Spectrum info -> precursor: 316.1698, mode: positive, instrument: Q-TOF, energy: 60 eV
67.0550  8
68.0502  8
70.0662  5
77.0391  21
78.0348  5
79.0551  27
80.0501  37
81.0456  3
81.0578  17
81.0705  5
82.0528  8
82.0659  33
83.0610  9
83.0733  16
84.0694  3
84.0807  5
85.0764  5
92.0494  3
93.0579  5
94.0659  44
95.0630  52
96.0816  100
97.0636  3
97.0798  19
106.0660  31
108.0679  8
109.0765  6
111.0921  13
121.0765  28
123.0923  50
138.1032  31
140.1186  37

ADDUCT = [M+H]+
NEUTRAL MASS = 315.1617
FORMULA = C14H25N3O3S
RDBE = 4
SMILES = CCC(C)CS(=O)(=O)N1CCCC(Cc2noc(C)n2)C1
